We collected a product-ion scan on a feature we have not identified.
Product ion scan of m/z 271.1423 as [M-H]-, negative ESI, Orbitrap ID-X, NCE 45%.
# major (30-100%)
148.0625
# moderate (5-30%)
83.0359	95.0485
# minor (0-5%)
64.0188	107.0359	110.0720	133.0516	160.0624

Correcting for [M-H]-, the parent compound comes out at 271.1423 + 1.0073 = 272.1496 Da.
5 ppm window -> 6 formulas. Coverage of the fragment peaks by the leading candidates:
C8H21FN4O5 -0.1 ppm, 0%
C12H16N8 -0.8 ppm, 100%
C14H19F3N2 -1.7 ppm, 1%
C11H20N4O4 +4.1 ppm, 35%
C9H17FN8O -5.0 ppm, 98%
Coverage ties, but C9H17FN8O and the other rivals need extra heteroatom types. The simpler C12H16N8 is right (-0.8 ppm; RDBE 9).
How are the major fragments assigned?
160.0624 C7H6N5-, loss of C5H9N3
148.0625 C6H6N5-, loss of C6H9N3
133.0516 C6H5N4-, loss of C6H10N4
95.0485 C4H5N3-, loss of C8H10N5
Structural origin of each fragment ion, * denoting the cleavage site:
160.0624 *CNc1cc(C)nc2ncnn12
148.0625 *Nc1cc(C)nc2ncnn12
133.0516 *c1cc(C)nc2ncnn12
95.0485 *c1nnc(C)n1C
Final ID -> Cc1cc(NCCc2nnc(C)n2C)n2ncnc2n1 | C12H16N8
